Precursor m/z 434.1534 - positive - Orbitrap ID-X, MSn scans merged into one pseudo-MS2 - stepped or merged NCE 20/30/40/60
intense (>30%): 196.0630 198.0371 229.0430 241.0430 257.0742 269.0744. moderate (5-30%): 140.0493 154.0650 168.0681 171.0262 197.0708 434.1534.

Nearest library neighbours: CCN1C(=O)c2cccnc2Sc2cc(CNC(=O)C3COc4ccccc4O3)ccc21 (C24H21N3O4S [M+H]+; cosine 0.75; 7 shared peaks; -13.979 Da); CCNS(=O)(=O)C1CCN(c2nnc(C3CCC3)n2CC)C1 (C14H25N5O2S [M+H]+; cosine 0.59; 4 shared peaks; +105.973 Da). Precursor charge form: [M+H]+. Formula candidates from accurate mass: C24H23N3O3S (+0.3 ppm), C13H23ClF3N7O4 (+2.1 ppm), C25H16FN7 (+2.3 ppm); 97 CHNOPSFCl formulas within 5 ppm. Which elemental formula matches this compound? C24H23N3O3S. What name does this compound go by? N-[(6-ETHYL-5-OXO-5,6-DIHYDROPYRIDO[2,3-B][1,5]BENZOTHIAZEPIN-9-YL)METHYL]-2-(3-METHYLPHENOXY)ACETAMIDE. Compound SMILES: CCN1C(=O)c2cccnc2Sc2cc(CNC(=O)COc3cccc(C)c3)ccc21.
